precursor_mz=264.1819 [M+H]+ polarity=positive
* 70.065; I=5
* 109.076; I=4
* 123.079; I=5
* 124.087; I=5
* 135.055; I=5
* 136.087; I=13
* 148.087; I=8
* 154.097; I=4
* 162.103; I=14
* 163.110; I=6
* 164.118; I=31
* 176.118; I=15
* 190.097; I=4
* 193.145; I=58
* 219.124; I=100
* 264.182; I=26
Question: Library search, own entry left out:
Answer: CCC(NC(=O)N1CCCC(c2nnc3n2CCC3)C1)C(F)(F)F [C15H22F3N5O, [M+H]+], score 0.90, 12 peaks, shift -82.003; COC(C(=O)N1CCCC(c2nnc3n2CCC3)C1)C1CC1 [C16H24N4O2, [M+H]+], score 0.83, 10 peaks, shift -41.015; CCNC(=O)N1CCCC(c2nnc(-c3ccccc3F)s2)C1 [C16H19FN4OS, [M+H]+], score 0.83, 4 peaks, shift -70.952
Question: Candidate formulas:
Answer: C13H21N5O (+0.1 ppm), C13H29NS2 (+1.8 ppm), C10H22FN5O2 (-4.3 ppm)
Question: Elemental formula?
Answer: C13H21N5O
Question: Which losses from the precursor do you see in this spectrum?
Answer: C2H7N (dimethylamine or ethylamine) to 219.124
Question: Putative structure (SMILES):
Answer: CCNC(=O)N1CCCC(c2nnc3n2CCC3)C1
Question: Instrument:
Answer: Orbitrap ID-X, MSn scans merged into one pseudo-MS2
Question: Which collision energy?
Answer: NCE 20/30/40/60 merged
